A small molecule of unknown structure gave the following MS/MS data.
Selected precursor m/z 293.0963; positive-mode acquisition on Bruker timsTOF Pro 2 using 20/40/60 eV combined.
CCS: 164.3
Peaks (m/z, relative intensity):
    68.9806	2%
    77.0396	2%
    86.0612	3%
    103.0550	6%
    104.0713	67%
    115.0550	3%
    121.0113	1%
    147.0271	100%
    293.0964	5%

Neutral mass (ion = [M+H]+): 293.0963 - 1.0073 = 292.0890 Da.
formula_candidates=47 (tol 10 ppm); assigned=C14H16N2O3S; error=+2.9 ppm; rdbe=8
Key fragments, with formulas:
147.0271 C9H7S+, loss of C5H10N2O3
104.0713 C4H10NO2+, loss of C10H7NOS
86.0612 C4H8NO+, loss of C10H9NO2S
Candidate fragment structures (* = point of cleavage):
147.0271 *Cc1cc2ccccc2s1
104.0713 *NC1COCC1O
86.0612 *NC1COCC1*
Final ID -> O=C(NCc1cc2ccccc2s1)NC1COCC1O | C14H16N2O3S
